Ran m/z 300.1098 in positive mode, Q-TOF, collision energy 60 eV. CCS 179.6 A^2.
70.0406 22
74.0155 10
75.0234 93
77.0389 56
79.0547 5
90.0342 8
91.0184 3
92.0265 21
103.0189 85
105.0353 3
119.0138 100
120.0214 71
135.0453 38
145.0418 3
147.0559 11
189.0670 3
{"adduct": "[M+H]+", "formula": "C14H13N5O3", "fragments": "147.0559 C8H7N2O+, 135.0453 C8H7O2+, 119.0138 C7H3O2+, 103.0189 C7H3O+, 77.0389 C6H5+, 75.0234 C6H3+, 74.0155 C6H2+, 70.0406 C2H4N3+", "smiles": "COC(=O)c1ccc(-c2noc(CCn3cncn3)n2)cc1"}
